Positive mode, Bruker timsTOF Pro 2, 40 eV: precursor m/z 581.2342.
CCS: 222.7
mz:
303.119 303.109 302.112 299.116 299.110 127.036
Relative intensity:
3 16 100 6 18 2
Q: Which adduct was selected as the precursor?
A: [2M+Na]+
Q: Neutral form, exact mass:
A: 279.1219
Q: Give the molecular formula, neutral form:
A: C13H17N3O4
Q: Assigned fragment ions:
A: 302.112 C13H17N3NaO4+
Q: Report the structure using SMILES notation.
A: O=C(O)C1CCCN1C(=O)CCc1nc(C2CC2)no1
